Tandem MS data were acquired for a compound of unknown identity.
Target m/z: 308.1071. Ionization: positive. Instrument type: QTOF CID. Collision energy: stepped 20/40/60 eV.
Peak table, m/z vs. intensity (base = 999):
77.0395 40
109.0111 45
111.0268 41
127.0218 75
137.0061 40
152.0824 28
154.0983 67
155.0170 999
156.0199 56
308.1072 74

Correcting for [M+H]+, the parent compound comes out at 308.1071 - 1.0073 = 307.0998 Da.
45 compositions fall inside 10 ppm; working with C14H17N3O3S (+2.5 ppm; RDBE 8).
Going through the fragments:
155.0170 C7H7O2S+, loss of C7H11N3O
154.0983 C7H12N3O+, loss of C7H6O2S
127.0218 C6H7OS+, loss of C8H11N3O2
111.0268 C6H7S+, loss of C8H11N3O3
109.0111 C6H5S+, loss of C8H13N3O3
Explained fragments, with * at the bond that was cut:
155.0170 *Cc1cc(C(=O)O)sc1C
154.0983 *N1CCC(c2noc(C)n2)C1
127.0218 *C(=O)c1cc(*)c(C)s1
111.0268 *Cc1cc(*)sc1C
The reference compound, Cc1nc(C2CCN(Cc3cc(C(=O)O)sc3C)C2)no1, has the formula C14H17N3O3S.
